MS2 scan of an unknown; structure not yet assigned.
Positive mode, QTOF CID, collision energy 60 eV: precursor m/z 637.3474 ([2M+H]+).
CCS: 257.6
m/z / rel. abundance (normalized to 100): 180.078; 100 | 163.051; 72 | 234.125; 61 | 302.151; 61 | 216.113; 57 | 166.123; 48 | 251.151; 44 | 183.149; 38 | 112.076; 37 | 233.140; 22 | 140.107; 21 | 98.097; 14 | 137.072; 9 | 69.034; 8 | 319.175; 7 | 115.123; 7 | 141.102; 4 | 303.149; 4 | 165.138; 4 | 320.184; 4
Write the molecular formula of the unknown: C16H22N4O3
Name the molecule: 5-(4-cyclopropanecarbonyl-2,2-dimethylpiperazine-1-carbonyl)-1H-pyrrole-3-carboxamide
Give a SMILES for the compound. CC1(C)CN(C(=O)C2CC2)CCN1C(=O)c1cc(C(N)=O)c[nH]1
